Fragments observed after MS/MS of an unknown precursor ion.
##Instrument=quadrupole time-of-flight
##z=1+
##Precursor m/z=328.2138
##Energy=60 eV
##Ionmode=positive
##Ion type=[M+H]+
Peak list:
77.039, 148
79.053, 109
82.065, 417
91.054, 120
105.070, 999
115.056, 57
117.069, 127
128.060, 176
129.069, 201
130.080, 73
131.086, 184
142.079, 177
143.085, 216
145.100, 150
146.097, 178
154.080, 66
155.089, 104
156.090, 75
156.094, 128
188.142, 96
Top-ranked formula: C18H25N5O. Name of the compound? 1-[(1-cyclopropyl-1H-1,2,3,4-tetrazol-5-yl)methyl]-4-[(3-methylphenyl)methyl]piperidin-4-ol. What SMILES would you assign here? c1(CN2CCC(O)(Cc3cccc(C)c3)CC2)nnnn1C1CC1.
